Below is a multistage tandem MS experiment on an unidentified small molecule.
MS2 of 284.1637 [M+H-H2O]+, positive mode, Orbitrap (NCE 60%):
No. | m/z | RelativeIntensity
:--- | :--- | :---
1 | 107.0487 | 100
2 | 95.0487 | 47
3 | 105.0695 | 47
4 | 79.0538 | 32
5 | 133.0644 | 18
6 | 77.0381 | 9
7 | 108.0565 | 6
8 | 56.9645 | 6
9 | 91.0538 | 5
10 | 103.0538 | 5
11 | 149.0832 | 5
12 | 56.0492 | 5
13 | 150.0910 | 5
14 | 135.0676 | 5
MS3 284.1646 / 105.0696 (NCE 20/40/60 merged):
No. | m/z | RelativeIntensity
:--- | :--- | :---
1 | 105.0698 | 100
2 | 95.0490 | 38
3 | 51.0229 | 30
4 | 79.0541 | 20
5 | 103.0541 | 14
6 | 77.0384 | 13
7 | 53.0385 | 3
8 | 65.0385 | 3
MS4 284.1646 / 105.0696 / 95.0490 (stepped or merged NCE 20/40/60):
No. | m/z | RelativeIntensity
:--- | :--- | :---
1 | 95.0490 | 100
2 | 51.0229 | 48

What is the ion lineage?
C18H22NO2+, minus C10H13NO2 gives C8H9+
Empirical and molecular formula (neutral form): C18H23NO3. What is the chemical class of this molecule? Benzene and substituted derivatives / Phenylpropanes. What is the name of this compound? isoxsuprine. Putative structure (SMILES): CC(COc1ccccc1)NC(C)C(O)c1ccc(O)cc1.
